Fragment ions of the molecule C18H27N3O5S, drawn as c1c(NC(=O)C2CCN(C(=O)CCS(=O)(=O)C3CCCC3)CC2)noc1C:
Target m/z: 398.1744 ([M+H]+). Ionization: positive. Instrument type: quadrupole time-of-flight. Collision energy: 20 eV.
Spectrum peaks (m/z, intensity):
peak_list = {
    112.076: 0.05,
    120.996: 0.04,
    166.087: 0.02,
    189.058: 0.03,
    210.125: 0.09,
    264.135: 0.16,
    272.132: 0.34,
    300.127: 0.39,
    312.102: 0.11,
    398.175: 1.00
}
